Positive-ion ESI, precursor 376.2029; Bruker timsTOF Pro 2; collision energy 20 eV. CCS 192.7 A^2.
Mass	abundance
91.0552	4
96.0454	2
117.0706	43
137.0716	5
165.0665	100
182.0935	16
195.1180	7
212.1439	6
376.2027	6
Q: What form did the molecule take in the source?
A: [M+H]+
Q: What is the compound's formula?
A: C23H25N3O2
Q: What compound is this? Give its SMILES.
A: c1(C(CCc2ccccc2)NC(=O)Cc2c(C)nc(C)[nH]c2=O)ccccc1
